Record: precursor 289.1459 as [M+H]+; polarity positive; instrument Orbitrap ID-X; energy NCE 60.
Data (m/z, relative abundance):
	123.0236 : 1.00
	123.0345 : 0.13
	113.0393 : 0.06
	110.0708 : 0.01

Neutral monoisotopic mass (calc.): 288.1386. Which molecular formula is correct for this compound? C15H17FN4O. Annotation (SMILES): Cn1ccnc1N1CCN(C(=O)c2ccc(F)cc2)CC1.
